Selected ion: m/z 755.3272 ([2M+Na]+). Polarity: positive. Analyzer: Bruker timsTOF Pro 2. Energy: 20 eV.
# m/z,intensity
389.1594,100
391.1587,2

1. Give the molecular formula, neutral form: C20H22N4O3
2. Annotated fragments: 389.1594 C20H22N4NaO3+
